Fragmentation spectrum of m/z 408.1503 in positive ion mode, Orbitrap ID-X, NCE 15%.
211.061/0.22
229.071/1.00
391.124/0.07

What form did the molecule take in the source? [M+NH4]+. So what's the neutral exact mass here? 390.1162. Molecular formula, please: C16H22O11. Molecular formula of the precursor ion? C16H26NO11+. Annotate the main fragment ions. 391.124 C16H23O11+; 229.071 C10H13O6+; 211.061 C10H11O5+. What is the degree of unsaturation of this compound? 6. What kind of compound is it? Organooxygen compounds. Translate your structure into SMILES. CC1OC(=O)CC2C(C(=O)O)=COC(OC3OC(CO)C(O)C(O)C3O)C12. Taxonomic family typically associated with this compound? Oleaceae.
